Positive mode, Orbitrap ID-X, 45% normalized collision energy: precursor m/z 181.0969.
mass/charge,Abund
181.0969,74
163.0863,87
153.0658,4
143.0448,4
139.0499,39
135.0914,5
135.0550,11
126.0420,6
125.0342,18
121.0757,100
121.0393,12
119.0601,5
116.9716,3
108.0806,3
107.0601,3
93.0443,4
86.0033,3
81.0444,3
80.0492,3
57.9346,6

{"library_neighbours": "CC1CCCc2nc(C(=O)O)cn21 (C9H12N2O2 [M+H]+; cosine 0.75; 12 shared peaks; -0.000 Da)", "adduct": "[M+H]+", "formula": "C9H12N2O2", "fragments": "163.0863 C9H11N2O+, 139.0499 C6H7N2O2+, 125.0342 C5H5N2O2+, 121.0757 C7H9N2+, 121.0393 C6H5N2O+", "smiles": "CC1CCCc2ncc(C(=O)O)n21"}
